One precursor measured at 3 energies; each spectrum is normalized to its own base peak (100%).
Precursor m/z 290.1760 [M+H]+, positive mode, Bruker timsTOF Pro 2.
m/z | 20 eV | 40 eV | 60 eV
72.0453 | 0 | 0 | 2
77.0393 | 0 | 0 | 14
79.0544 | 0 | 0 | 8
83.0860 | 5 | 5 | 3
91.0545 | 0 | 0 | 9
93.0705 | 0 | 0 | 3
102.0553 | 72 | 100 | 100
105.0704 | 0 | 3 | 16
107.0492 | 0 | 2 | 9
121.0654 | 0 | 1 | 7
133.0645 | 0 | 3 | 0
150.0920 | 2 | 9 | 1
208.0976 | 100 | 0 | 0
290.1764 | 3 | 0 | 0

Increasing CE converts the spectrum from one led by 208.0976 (C11H14NO3+) to one led by 102.0553 (C4H8NO2+).
Formula	C17H23NO3
Smiles	c1cccc2c1OCCN(C(=O)COC1CCCCC1)C2
